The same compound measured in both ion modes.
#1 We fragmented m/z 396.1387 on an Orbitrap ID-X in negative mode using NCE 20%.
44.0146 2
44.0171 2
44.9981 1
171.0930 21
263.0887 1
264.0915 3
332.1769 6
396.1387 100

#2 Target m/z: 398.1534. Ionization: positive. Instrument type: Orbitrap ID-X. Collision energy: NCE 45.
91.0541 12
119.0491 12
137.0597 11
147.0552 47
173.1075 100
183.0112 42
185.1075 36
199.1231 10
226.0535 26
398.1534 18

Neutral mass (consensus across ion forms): 397.1460 from 396.1387 as [M-H]-, 397.1461 from 398.1534 as [M+H]+
- what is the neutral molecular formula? C21H23N3O3S
- Give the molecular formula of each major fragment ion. from the [M+H]+ precursor, 226.0535 C10H12NO3S+, 185.1075 C12H13N2+, 183.0112 C8H7O3S+, 173.1075 C11H13N2+, 91.0541 C7H7+
- Structure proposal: CC(=O)c1ccc(S(=O)(=O)NCCn2nc(C)c(-c3ccccc3)c2C)cc1
